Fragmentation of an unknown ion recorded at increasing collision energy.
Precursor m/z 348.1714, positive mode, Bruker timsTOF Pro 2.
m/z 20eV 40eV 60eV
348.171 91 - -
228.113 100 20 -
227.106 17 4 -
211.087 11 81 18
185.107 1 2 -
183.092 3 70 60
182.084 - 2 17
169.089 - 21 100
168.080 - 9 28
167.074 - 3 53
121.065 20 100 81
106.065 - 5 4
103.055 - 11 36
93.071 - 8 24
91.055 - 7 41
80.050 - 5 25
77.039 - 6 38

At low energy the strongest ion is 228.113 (C13H14N3O+), but at high energy 169.089 (C12H11N+) outgrows it.
adduct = [M+H]+
formula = C21H21N3O2
smiles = C1CCC(NC(=O)NC(c2ccccc2)c2ccncc2)c2ccoc21
